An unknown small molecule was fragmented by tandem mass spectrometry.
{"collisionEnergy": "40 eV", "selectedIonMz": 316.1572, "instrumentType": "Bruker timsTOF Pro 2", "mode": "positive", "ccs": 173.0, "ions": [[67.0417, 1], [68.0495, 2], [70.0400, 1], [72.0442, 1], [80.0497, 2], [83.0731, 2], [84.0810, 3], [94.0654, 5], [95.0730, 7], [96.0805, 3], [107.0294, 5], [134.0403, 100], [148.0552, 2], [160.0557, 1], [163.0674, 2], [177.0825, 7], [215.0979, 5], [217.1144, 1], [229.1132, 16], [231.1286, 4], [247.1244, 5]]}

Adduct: [M+H]+
Formula: C16H18FN5O
Smiles: N#Cc1ccc(CN2CCCC(O)(Cn3ccnn3)C2)cc1F
